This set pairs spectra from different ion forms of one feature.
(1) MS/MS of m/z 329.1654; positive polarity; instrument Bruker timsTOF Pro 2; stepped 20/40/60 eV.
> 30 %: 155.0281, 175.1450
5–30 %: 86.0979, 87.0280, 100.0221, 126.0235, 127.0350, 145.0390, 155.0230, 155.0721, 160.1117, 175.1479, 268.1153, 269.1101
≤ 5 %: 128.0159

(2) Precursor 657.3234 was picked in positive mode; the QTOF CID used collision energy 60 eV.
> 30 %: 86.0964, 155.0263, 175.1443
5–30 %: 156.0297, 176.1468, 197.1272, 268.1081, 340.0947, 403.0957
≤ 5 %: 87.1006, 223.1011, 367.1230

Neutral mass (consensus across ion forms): 328.1581 from 329.1654 as [M+H]+; 328.1581 from 657.3234 as [2M+H]+
Neutral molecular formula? C14H24N4O3S. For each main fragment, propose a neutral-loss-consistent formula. from the [M+H]+ precursor, 268.1153 C12H18N3O2S+, 175.1450 C8H19N2O2+, 155.0281 C6H7N2OS+, 100.0221 C4H6NS+, 86.0979 C5H12N+. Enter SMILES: Cc1nc(NC(=O)NC(CC(C)C)C(=O)NCCO)sc1C.
